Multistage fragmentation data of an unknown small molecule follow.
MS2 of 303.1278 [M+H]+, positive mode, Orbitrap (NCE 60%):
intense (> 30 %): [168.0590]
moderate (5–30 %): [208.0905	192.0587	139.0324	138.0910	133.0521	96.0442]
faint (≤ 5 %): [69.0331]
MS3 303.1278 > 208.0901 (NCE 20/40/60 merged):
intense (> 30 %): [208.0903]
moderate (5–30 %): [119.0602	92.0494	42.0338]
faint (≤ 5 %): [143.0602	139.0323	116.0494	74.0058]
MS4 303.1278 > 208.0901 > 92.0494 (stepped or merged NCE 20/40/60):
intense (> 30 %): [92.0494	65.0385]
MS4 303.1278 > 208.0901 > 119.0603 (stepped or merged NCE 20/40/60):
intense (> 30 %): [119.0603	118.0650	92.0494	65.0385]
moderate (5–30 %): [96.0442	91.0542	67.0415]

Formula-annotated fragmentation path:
C15H19N4OS+ -(C5H5NO)-> C10H14N3S+ -(C4H8N2S)-> C6H6N+
C15H19N4OS+ -(C5H5NO)-> C10H14N3S+ -(C3H7NS)-> C7H7N2+
- What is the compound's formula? C15H18N4OS
- Report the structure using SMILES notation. CSc1nc(C)cc(N2CC(COc3cccnc3)C2)n1
